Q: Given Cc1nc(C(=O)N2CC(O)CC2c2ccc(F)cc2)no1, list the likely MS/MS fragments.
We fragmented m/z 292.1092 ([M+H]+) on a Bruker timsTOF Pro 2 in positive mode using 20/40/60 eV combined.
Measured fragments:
250.0993=0.517 = C12H13FN3O2+
232.0889=0.662 = C12H11FN3O+
180.0818=0.294 = C10H11FNO+
162.0717=0.841 = C10H9FN+
147.0607=1.000 = C10H8F+
146.0522=0.428 = C10H7F+
145.0453=0.188 = C10H6F+
137.0511=0.263
135.0609=0.335 = C9H8F+
133.0447=0.207 = C9H6F+
127.0547=0.331 = C10H7+
123.0605=0.348 = C8H8F+
115.0543=0.401 = C9H7+
109.0450=0.182 = C7H6F+
103.0546=0.181 = C8H7+
86.0600=0.307 = C4H8NO+
CCS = 162.2
